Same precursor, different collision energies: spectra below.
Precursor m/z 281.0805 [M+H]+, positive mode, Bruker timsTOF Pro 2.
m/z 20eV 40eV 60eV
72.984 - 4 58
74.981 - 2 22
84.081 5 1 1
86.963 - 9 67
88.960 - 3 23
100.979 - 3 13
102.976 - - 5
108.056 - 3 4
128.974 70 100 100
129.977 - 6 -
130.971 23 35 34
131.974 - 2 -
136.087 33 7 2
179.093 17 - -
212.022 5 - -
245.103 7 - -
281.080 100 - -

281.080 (C12H14ClN4O2+) dominates at low energy and 128.974 (C5H2ClO2+) at high energy.
Formula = C12H13ClN4O2
Smiles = O=C(c1ccoc1Cl)N1CCCCC1c1nc[nH]n1
